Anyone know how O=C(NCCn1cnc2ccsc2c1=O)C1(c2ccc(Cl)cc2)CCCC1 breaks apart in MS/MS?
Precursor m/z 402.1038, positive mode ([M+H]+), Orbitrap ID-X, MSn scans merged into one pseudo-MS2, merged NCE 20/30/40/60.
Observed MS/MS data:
strong (>30%): 125.015 250.099 72.044
medium (5-30%): 89.038 179.027 179.062 64.018 135.001 98.999 402.104 44.050 63.023
